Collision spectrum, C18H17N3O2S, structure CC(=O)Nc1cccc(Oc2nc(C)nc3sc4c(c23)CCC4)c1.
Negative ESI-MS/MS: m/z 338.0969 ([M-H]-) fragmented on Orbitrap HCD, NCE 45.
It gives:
short (up to 5%):
204.0357
medium (5 to 30%):
131.0607, 173.0710, 253.0793, 338.0959
tall (over 30%):
205.0430, 296.0852
